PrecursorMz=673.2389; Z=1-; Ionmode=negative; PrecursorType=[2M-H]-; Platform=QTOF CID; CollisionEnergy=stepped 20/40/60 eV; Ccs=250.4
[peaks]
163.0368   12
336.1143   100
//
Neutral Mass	337.1227
Formula	C19H16FN3O2
Precursor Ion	C38H31F2N6O4-
